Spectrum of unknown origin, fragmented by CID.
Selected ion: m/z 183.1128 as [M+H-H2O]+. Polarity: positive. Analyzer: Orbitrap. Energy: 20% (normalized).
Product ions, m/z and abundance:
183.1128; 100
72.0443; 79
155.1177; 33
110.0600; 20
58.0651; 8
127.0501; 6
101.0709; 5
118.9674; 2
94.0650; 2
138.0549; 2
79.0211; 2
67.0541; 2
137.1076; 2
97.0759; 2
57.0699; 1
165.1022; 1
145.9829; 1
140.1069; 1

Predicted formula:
C9H16N2O3
Which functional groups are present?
carboxylic acid; urea; piperidine
Top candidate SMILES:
CN(C)C(=O)N1CCCC(C(=O)O)C1
